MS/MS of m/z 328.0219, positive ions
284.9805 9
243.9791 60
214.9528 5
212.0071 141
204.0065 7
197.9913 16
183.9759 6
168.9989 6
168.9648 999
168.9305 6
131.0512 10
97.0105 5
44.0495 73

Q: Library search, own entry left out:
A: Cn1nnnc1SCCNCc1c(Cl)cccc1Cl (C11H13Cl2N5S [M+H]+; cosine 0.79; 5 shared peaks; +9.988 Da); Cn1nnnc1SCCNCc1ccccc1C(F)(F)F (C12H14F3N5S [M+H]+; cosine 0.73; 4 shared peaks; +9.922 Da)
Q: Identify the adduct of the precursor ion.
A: [M+H]+
Q: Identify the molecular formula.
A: C11H14BrN5S
Q: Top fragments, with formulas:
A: 212.0071 C9H11BrN+, 168.9648 C7H6Br+, 44.0495 C2H6N+
Q: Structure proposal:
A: Cn1nnnc1SCCNCc1ccc(Br)cc1
Q: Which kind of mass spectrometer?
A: Orbitrap ID-X
Q: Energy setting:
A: NCE 30%
